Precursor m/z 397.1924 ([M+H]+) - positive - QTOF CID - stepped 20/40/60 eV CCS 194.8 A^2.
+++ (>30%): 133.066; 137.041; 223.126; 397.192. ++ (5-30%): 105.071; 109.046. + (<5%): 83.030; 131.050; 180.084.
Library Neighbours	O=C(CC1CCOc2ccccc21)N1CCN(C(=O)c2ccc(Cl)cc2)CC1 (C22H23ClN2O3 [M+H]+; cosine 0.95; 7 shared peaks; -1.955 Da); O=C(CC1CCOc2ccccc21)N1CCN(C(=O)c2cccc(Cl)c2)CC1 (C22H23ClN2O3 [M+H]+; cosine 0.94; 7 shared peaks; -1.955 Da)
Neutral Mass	396.1849
Formula	C23H25FN2O3
Precursor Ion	C23H26FN2O3+
Diagnostic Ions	109.046 = fluorobenzyl
Smiles	Cc1ccc(C(=O)N2CCN(C(=O)CC3CCOc4ccccc43)CC2)cc1F
